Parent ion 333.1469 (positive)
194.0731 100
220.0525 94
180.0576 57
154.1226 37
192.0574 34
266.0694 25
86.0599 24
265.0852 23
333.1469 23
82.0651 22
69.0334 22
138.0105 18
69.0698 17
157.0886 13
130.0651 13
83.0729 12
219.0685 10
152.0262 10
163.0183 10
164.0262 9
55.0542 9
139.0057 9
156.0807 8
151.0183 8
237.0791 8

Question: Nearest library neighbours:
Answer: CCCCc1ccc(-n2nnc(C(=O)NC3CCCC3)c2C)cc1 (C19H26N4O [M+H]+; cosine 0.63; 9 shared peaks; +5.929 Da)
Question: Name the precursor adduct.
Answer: [M+H]+
Question: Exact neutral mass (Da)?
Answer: 332.1404
Question: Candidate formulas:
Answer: C17H21ClN4O (-2.3 ppm), C9H23Cl2FN8 (-3.2 ppm), C10H17F5N6O (+3.7 ppm); 32 CHNOPSFCl formulas within 5 ppm
Question: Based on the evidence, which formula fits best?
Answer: C17H21ClN4O
Question: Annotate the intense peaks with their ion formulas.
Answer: 265.0852 C12H14ClN4O+; 86.0599 C4H8NO+; 82.0651 C5H8N+
Question: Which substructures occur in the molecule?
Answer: amide; benzene ring; aryl chloride
Question: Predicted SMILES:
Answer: CCCc1c(C(=O)NC2CCCC2)nnn1-c1ccc(Cl)cc1
Question: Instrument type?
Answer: Orbitrap ID-X, MSn scans merged into one pseudo-MS2
Question: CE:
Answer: stepped or merged NCE 20/30/40/60
